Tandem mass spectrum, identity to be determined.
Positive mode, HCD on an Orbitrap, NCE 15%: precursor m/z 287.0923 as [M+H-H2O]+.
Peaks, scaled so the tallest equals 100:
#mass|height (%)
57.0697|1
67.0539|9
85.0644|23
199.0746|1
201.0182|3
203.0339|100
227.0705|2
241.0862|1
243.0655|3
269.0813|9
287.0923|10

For [M+H-H2O]+ the neutral molecule weighs 287.0923 + 17.0033 = 304.0956.
Candidates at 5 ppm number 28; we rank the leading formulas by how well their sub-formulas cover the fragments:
C9H16N6O4S +0.7 ppm, 99%
C16H16O6 +3.0 ppm, 99%
C14H18F2O3S +3.7 ppm, 99%
Tied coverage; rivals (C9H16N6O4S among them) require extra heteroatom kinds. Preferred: C16H16O6, +3.0 ppm, RDBE 9.
Formulas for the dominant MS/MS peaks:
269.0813 C16H13O4+, loss of water (H2O)
203.0339 C11H7O4+, loss of C5H8O
201.0182 C11H5O4+, loss of C5H10O
85.0644 C5H9O+, loss of C11H6O4
67.0539 C5H7+, loss of C11H8O5
Portions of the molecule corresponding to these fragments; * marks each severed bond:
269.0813 *C(COc1c2occc2cc2ccc(=O)oc12)C(*)(C)C
203.0339 *Oc1c2occc2cc2ccc(=O)oc12
201.0182 *Oc1c2occc2cc2ccc(=O)oc12
Name: Heraclenol; Formula: C16H16O6; SMILES: CC(C)(O)C(O)COc1c2occc2cc2ccc(=O)oc12
